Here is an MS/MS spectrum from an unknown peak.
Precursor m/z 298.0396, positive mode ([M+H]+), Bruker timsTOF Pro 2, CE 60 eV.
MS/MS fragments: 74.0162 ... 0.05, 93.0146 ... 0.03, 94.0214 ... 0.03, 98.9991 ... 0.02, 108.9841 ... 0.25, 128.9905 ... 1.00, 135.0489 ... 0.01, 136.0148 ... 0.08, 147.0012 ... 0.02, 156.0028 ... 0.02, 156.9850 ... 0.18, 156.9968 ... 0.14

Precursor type [M+H]+; M(neutral) = 298.0396 - 1.0073 = 297.0323 Da.
Of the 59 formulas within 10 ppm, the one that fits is C12H9ClFN3O3 (+2.3 ppm, RDBE 9).
Explaining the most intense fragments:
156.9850 C7H3ClFO+, loss of C5H7N3O2
128.9905 C6H3ClF+, loss of C6H7N3O3
108.9841 C6H2Cl+, loss of C6H8FN3O3
Solution: methyl 4-(3-chloro-4-fluorobenzamido)-1H-pyrazole-3-carboxylate (C12H9ClFN3O3), SMILES O(C)C(=O)c1[nH]ncc1NC(=O)c1ccc(F)c(Cl)c1.
